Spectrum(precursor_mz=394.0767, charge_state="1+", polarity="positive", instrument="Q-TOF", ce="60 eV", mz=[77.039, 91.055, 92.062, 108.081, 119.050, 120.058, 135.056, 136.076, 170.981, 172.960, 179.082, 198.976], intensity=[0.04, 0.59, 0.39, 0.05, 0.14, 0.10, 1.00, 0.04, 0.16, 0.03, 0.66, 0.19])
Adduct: [M+H]+
Formula: C17H20BrN3O3
Smiles: CC1Cc2c(C(=O)N3CCCc4oc(Br)cc4C3)n[nH]c2C(C)O1
